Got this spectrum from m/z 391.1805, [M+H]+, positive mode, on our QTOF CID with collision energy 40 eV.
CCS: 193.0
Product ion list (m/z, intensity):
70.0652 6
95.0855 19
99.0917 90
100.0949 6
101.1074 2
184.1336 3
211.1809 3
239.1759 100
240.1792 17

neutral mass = 390.1726
precursor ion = C19H27N4O3S+
fragments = 239.1759 C13H23N2O2+; 184.1336 C10H18NO2+; 99.0917 C5H11N2+; 95.0855 C7H11+; 70.0652 C4H8N+
formula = C19H26N4O3S
rdbe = 9
groups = amide, alcohol, tertiary amine, piperazine, thiophene
smiles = O=C(C(O)C1CCCCC1)N1CCN(Cc2nc(-c3cccs3)no2)CC1
